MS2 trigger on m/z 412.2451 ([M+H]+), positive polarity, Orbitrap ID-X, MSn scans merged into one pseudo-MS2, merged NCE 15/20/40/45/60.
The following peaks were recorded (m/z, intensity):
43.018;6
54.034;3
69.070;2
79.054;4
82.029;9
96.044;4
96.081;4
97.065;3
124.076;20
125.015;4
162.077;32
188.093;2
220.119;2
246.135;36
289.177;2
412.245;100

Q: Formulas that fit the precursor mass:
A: C21H29N7O2 (-1.1 ppm), C26H31F2NO (+1.1 ppm), C19H39FNO3PS (+1.4 ppm), C14H34N7O5P (+4.7 ppm); 31 CHNOPSFCl formulas within 5 ppm
Q: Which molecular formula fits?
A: C21H29N7O2
Q: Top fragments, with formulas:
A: 246.135 C12H16N5O+; 162.077 C7H8N5+; 124.076 C7H10NO+
Q: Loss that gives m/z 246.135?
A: C9H14N2O
Q: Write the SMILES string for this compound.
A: CC(C)c1ocnc1CN1CCN(c2ncnc3c2ncn3CC2CCCO2)CC1
